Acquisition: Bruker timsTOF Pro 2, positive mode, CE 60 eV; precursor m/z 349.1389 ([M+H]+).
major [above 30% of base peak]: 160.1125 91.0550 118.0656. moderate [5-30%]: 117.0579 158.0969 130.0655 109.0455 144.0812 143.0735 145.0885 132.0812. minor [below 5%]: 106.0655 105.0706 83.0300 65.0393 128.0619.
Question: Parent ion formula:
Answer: C18H22FN2O2S+
Question: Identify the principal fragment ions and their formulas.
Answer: 160.1125 C11H14N+; 118.0656 C8H8N+; 117.0579 C8H7N+
Question: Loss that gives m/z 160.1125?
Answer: C7H8FNO2S
Question: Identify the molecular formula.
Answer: C18H21FN2O2S
Question: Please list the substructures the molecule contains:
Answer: aniline nitrogen, sulfonamide, benzene ring, pyrrolidine, aryl fluoride
Question: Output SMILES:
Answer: c1ccc(CNS(=O)(=O)Cc2cccc(F)c2)c(N2CCCC2)c1
Question: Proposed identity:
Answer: 1-(3-fluorophenyl)-N-{[2-(pyrrolidin-1-yl)phenyl]methyl}methanesulfonamide
